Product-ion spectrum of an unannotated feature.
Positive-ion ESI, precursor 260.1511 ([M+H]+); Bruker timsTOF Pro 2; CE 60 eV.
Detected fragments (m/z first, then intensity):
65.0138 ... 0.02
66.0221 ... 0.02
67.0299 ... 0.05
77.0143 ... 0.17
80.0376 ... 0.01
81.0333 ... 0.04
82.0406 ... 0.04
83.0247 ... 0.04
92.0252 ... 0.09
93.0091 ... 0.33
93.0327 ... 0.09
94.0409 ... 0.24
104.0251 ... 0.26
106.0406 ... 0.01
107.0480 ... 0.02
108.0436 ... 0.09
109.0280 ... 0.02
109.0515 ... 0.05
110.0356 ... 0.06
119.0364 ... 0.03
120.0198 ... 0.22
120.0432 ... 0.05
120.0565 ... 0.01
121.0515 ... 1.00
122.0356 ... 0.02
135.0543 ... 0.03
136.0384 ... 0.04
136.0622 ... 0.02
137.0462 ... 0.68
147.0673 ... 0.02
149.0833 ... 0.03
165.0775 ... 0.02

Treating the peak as [M+H]+ leaves a neutral of 260.1511 - 1.0073 = 259.1438 Da.
8 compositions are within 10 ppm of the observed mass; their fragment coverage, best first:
C13H17N5O +2.0 ppm, 98%
C10H18FN5O2 -2.4 ppm, 21%
C13H25NS2 +3.8 ppm, 19%
Highest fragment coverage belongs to C13H17N5O, which deviates by +2.0 ppm and has RDBE 8.
Assign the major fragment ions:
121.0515 C5H5N4+, loss of C8H13NO
104.0251 C5H2N3+, loss of C8H16N2O
94.0409 C4H4N3+, loss of C9H14N2O
92.0252 C4H2N3+, loss of C9H16N2O
77.0143 C4HN2+, loss of C9H17N3O
Verdict: CCNc1cnc(-c2noc(CC3(C)CC3)n2)cn1 (formula C13H17N5O).
